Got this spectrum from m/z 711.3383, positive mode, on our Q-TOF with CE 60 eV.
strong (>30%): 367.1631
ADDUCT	[2M+Na]+
FORMULA	C19H24N2O4
FRAGMENTS	367.1631 C19H24N2NaO4+
RDBE	9
